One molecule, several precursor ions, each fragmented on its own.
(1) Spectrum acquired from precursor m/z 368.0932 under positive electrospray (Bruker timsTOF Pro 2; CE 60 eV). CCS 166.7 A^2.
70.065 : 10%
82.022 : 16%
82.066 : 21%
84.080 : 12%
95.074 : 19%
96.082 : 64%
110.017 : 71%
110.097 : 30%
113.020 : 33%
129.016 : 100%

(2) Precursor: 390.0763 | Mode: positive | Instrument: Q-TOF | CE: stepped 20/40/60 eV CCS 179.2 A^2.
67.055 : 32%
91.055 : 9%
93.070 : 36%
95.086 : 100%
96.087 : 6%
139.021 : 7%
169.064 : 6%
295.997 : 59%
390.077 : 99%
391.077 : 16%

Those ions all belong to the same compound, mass 367.0859 from 368.0932 as [M+H]+, 367.0871 from 390.0763 as [M+Na]+.
formula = C15H17F4NO3S
fragments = from the [M+Na]+ precursor, 295.997 C8H7F4NNaO3S+; 95.086 C7H11+; 93.070 C7H9+; 67.055 C5H7+
smiles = CN(C(C1CC1)C1CC1)S(=O)(=O)c1c(F)cccc1OC(F)(F)F
